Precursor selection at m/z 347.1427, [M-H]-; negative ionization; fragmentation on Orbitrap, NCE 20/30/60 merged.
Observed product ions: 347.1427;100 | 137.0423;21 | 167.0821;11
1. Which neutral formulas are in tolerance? C18H24N2O3S (-2.3 ppm), C15H26Cl2N4O (+4.6 ppm), C16H23F3N2OS (+4.8 ppm); 37 CHNOPSFCl formulas within 5 ppm
2. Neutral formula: C18H24N2O3S
3. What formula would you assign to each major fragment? 167.0821 C8H11N2O2-, 137.0423 C8H9S-
4. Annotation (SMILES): n1oc(C)c(CCC(=O)NCC2(c3ccsc3)CCOCC2)c1C
